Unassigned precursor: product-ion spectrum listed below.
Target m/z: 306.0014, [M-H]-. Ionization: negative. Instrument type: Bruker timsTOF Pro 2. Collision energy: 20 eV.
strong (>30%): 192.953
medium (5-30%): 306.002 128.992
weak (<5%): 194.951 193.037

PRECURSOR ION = C11H10ClFNO4S-
FRAGMENTS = 192.953 C6H3ClFO2S-; 128.992 C6H3ClF-
FORMULA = C11H11ClFNO4S
RDBE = 6
GROUPS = carboxylic acid; sulfonamide; benzene ring; pyrrolidine; aryl fluoride; aryl chloride
SMILES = O=C(O)C1CCCN1S(=O)(=O)c1ccc(F)c(Cl)c1
